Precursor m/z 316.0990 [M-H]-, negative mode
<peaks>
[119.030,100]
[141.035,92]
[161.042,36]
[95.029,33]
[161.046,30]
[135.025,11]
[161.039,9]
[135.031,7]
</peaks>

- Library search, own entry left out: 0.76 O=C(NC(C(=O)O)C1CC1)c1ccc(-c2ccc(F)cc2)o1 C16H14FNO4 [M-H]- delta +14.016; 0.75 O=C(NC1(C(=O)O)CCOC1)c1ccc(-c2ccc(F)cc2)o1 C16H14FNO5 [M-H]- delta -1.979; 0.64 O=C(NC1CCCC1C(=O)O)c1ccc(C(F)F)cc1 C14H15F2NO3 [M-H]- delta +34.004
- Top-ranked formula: C17H16FNO4
- Which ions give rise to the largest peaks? 161.042 C10H6FO-; 141.035 C10H5O-; 95.029 C6H4F-
- Interpret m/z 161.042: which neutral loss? C7H9NO3
- Assigned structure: CC1(C(=O)O)CCN(C(=O)c2ccc(-c3ccc(F)cc3)o2)C1
- MS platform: Bruker timsTOF Pro 2
- CE: 60 eV
- CCS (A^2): 179.8
